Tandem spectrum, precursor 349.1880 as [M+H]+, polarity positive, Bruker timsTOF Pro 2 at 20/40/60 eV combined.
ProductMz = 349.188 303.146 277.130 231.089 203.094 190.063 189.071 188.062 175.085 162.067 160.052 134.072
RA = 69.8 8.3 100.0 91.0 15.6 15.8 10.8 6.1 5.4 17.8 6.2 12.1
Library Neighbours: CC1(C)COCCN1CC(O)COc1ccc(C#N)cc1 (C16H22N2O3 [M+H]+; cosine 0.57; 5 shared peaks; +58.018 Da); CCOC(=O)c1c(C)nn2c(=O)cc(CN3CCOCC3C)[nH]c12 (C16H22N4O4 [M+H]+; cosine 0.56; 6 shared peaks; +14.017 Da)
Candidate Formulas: C17H24N4O4 (+2.8 ppm), C14H28ClF3N2O2 (+4.5 ppm), C15H29F4O2P (-9.8 ppm); 39 CHNOPSFCl formulas within 10 ppm
Formula: C17H24N4O4
Fragments: 303.146 C15H19N4O3+, 277.130 C13H17N4O3+, 231.089 C11H11N4O2+, 203.094 C10H11N4O+, 190.063 C9H8N3O2+, 162.067 C8H8N3O+, 160.052 C8H6N3O+, 134.072 C7H8N3+
Neutral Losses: C2H6O (ethanol) to 303.146
Rdbe: 8
Smiles: CCOC(=O)c1c(C)nn2c(=O)cc(CN3CCOCC3(C)C)[nH]c12
